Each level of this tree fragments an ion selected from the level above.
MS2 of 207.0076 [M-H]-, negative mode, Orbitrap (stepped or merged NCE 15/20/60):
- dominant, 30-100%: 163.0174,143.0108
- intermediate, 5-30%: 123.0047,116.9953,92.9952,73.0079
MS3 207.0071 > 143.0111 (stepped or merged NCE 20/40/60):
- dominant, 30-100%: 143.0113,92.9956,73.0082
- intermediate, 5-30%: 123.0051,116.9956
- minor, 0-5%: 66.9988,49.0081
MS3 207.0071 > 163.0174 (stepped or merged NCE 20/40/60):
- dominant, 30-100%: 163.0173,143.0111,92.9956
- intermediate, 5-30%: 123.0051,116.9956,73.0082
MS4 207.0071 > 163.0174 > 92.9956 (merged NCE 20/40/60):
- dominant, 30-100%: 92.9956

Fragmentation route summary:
C8H3F4O2- -(CHFO2)-> C7H2F3-
C8H3F4O2- -(CO2)-> C7H3F4-
What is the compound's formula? C8H4F4O2. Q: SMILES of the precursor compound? O=C(O)c1c(F)cccc1C(F)(F)F.
